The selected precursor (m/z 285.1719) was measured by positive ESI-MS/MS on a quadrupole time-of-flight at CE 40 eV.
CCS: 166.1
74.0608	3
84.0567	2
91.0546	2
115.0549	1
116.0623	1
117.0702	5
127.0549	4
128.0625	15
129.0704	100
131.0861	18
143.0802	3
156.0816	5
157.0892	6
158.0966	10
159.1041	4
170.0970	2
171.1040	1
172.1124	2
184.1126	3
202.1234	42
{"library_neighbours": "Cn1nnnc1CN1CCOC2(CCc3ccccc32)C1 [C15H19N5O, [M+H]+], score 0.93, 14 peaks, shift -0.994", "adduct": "[M+H]+", "candidate_formulas": "C16H20N4O (+3.2 ppm), C8H24N6O3S (+5.5 ppm), C11H26FN2O3P (-6.6 ppm), C9H17FN10 (+8.6 ppm); 16 CHNOPSFCl formulas within 10 ppm", "formula": "C16H20N4O", "fragments": "202.1234 C13H16NO+, 158.0966 C11H12N+, 157.0892 C11H11N+, 156.0816 C11H10N+, 131.0861 C10H11+, 129.0704 C10H9+, 128.0625 C10H8+, 117.0702 C9H9+", "smiles": "C1CC2(CN(Cc3nncn3C)CCO2)c2ccccc21", "name": "4'-[(4-methyl-4H-1,2,4-triazol-3-yl)methyl]-2,3-dihydrospiro[indene-1,2'-morpholine]"}
